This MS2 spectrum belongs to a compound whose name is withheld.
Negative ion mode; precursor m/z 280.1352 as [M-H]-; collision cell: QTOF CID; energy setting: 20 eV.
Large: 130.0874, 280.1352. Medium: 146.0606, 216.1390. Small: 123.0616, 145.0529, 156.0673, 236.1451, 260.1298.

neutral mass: 281.1427
precursor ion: C15H19FNO3-
fragments: 216.1390 C14H18NO-, 146.0606 C9H8NO-, 130.0874 C6H12NO2-, 123.0616 C8H8F-
formula: C15H20FNO3
rdbe: 6
groups: carboxylic acid, amide, benzene ring, aryl fluoride
smiles: CCC(C)C(NC(=O)C(C)c1ccccc1F)C(=O)O
name: (2S,3S)-2-[2-(2-fluorophenyl)propanamido]-3-methylpentanoic acid
